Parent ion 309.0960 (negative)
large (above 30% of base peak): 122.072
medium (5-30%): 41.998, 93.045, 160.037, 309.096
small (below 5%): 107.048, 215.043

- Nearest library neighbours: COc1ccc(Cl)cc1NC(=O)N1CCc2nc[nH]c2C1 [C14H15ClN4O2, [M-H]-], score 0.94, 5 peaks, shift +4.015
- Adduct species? [M-H]-
- Neutral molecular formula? C14H13F3N4O
- Ring/double-bond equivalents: 9
- Structural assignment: O=C(Nc1ccccc1C(F)(F)F)N1CCc2nc[nH]c2C1
- Assigned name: N-[2-(TRIFLUOROMETHYL)PHENYL]-1H,4H,5H,6H,7H-IMIDAZO[4,5-C]PYRIDINE-5-CARBOXAMIDE
- Instrument: Orbitrap ID-X
- Energy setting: NCE 30%
